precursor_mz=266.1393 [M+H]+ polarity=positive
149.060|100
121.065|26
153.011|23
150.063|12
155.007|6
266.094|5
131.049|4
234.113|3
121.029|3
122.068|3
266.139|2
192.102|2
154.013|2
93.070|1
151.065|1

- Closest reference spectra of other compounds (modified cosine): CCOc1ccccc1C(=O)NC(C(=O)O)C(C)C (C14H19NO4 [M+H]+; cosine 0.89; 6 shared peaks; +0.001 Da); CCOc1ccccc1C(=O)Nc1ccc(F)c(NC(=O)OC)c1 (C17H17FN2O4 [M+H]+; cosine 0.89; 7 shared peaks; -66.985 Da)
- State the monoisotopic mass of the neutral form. 265.1314
- Neutral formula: C14H19NO4
- Propose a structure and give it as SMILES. CCOc1ccccc1C(=O)NC(C)CC(=O)OC
- Instrument: Bruker timsTOF Pro 2
- CE: 20 eV
- CCS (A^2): 158.2
